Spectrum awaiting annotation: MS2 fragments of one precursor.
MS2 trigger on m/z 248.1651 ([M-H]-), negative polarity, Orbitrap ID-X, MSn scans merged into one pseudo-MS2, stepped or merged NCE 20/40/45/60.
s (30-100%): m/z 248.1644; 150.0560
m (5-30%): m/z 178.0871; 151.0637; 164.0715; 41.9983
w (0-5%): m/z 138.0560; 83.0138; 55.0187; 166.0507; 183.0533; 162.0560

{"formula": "C15H23NO2", "rdbe": "5", "groups": "pyridine; prenyl", "name": "5-Butyl-4-hydroxy-3-methyl-6-(3-methylbut-2-enyl)-1H-pyridin-2-one", "smiles": "C(Cc1[nH]c(O)c(C)c(=O)c1CCCC)=C(C)C"}
